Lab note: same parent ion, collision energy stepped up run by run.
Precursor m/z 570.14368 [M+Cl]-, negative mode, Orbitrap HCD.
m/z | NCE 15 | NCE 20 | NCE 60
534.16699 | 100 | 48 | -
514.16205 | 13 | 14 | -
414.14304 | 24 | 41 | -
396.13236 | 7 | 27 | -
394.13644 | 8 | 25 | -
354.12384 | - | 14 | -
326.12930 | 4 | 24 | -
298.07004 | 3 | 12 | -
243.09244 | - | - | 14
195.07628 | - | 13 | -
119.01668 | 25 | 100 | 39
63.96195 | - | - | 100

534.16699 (C23H28F4N3O5S-) rules the low-energy spectrum, and 63.96195 (O2S-) rules the high-energy one.
1. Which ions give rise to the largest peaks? 534.16699 C23H28F4N3O5S-, 514.16205 C23H27F3N3O5S-, 119.01668 C4H7O2S-, 63.96195 O2S-
2. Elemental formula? C23H29F4N3O5S
3. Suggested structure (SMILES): CCC(NC(=O)C(CS(=O)(=O)CC1CC1)NC(c1ccc(F)cc1)C(F)(F)F)C(=O)C(=O)NC1CC1
